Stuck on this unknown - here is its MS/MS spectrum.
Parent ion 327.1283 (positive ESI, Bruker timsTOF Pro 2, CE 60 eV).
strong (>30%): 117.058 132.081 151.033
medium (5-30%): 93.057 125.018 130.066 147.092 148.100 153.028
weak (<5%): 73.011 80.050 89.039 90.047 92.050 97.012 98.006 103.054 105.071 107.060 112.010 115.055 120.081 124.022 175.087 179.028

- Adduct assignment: [M+H]+
- Monoisotopic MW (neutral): 326.1201
- Precursor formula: C17H19N4OS+
- Interpreted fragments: 151.033 C7H7N2S+; 132.081 C9H10N+; 117.058 C8H7N+
- Looking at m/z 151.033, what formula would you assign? C7H7N2S+
- What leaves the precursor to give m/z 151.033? C10H12N2O
- Neutral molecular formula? C17H18N4OS
- Equivalents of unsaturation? 11
- Which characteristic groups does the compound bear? amide, pyridine, imidazole, thiazole
- Structural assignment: Cc1csc2nc(CC(=O)NC3CCCc4cnccc43)cn12
